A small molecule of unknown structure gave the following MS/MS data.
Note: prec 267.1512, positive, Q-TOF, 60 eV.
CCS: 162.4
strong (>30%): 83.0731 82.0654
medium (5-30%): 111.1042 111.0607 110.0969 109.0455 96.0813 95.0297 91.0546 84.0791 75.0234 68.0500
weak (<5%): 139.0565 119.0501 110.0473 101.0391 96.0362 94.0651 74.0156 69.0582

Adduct [M+H]+ -> M = 267.1512 - 1.0073 = 266.1439 Da
Considering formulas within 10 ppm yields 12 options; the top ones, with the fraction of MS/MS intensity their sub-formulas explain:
C7H19FN8S +0.7 ppm, 70%
C14H19FN2O2 +3.3 ppm, 95%
C14H22N2OS -5.1 ppm, 85%
C17H18N2O +7.6 ppm, 75%
C7H16F2N8O +9.1 ppm, 71%
m/z 109.0455 cannot arise from C14H22N2OS, but from C14H19FN2O2 it is readily C7H6F+.
Going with C14H19FN2O2 here - most fragments fit it, +3.3 ppm off, RDBE 6.
Given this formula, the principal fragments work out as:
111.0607 C7H8F+, loss of C7H12N2O2
110.0969 C7H12N+, loss of C7H8FNO2
109.0455 C7H6F+, loss of C7H14N2O2; fluorobenzyl
96.0813 C6H10N+, loss of C8H10FNO2
95.0297 C6H4F+, loss of C8H16N2O2
91.0546 C7H7+, loss of C7H13FN2O2
83.0731 C5H9N+, loss of C9H11FNO2
82.0654 C5H8N+, loss of C9H12FNO2
75.0234 C6H3+, loss of C8H17FN2O2
These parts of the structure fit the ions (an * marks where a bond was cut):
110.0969 *CCN1CCCCC1*
96.0813 *CN1CCCCC1*
95.0297 *c1cccc(F)c1
83.0731 *C1CCCCN1*
In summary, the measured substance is Fc1cccc(OCCN2CCCCC2C(N)=O)c1, of composition C14H19FN2O2.
